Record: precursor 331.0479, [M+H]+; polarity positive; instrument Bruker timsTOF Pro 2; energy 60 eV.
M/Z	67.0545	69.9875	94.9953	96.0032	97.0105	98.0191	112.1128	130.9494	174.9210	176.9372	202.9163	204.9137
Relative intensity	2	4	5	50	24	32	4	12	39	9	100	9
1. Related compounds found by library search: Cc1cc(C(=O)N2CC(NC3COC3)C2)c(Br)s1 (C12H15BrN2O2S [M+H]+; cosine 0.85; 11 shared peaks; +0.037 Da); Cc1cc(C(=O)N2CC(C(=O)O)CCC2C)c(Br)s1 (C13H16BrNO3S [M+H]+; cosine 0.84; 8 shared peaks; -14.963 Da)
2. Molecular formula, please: C13H19BrN2OS
3. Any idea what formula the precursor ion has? C13H20BrN2OS+
4. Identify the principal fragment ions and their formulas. 202.9163 C6H4BrOS+; 174.9210 C5H4BrS+; 96.0032 C5H4S+
5. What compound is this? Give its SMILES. Cc1cc(C(=O)NC2CCCC2N(C)C)c(Br)s1
